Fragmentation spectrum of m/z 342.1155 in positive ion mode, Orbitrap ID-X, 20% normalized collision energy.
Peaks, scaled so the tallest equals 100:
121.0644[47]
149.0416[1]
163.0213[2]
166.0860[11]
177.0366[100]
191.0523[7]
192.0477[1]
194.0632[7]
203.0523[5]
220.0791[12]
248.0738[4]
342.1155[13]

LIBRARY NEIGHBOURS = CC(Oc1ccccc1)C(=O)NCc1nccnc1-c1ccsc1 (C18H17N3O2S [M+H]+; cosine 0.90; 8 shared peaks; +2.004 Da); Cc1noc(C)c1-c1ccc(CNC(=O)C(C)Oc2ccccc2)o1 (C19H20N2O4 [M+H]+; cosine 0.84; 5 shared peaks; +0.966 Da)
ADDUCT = [M+H]+
FORMULA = C19H19NO3S
FRAGMENTS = 220.0791 C12H14NOS+; 194.0632 C10H12NOS+; 177.0366 C10H9OS+; 166.0860 C9H12NO2+; 121.0644 C8H9O+
RDBE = 11
SMILES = CC(Oc1ccccc1)C(=O)NCCc1ccc(-c2ccoc2)s1
